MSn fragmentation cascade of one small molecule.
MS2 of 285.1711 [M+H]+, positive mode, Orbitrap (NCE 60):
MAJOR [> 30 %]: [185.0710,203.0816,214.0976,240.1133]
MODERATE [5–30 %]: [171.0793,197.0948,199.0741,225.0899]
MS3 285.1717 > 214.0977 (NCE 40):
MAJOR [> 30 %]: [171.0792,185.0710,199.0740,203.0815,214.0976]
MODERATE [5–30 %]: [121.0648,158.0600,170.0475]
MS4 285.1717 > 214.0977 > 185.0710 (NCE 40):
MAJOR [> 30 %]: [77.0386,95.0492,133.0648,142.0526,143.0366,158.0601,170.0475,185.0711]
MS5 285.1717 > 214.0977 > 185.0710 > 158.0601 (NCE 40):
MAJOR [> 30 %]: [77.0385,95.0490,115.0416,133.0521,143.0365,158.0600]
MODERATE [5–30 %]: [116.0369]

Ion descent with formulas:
C16H21N4O+ -(C4H9N)-> C12H12N3O+ -(CH3N)-> C11H9N2O+ -(CHN)-> C10H8NO+
FORMULA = C16H20N4O
SMILES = n1ccc(-c2ccc(OC)cc2)nc1N1CCC(N)CC1
